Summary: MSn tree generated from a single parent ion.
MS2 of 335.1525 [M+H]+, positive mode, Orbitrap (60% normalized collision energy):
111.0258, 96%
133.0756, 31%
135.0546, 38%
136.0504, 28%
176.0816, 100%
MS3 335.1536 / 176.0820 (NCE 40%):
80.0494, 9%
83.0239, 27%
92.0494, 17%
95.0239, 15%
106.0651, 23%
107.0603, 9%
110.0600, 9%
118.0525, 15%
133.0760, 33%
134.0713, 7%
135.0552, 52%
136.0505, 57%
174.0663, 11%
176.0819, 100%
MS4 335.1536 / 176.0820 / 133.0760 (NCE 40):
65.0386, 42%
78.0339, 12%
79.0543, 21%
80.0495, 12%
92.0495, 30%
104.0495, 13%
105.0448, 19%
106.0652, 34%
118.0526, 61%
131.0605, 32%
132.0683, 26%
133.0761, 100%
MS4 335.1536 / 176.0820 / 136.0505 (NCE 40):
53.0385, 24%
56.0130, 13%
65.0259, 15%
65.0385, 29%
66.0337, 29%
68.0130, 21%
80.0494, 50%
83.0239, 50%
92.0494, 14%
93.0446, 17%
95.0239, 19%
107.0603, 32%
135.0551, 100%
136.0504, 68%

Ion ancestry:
C16H23N4O2S+, minus C7H13NOS gives C9H10N3O+, minus CHNO gives C8H9N2+
C16H23N4O2S+, minus C7H13NOS gives C9H10N3O+, minus C3H4 gives C6H6N3O+
Question: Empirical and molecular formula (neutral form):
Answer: C16H22N4O2S
Question: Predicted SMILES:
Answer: Cc1ccc(CN(C)C(=O)Nc2cc(C3CCCO3)nn2C)s1
